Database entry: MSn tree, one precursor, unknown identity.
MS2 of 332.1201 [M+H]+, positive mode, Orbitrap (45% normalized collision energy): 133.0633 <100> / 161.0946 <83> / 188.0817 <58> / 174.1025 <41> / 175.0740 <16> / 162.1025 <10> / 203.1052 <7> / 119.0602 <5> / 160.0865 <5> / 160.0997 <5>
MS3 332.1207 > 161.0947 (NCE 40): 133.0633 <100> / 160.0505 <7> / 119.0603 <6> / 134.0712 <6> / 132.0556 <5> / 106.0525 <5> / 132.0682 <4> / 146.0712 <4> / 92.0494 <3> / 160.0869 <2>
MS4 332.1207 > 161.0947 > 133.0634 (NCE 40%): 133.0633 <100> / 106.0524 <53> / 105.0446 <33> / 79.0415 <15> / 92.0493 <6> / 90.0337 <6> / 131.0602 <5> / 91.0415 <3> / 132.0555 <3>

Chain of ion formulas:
C17H16F2N3O2+ -(C8H5F2O2)-> C9H11N3+ -(C2H4)-> C7H7N3+
1. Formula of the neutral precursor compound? C17H15F2N3O2
2. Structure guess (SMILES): CCn1c(NC(=O)COc2ccc(F)cc2F)nc2ccccc21
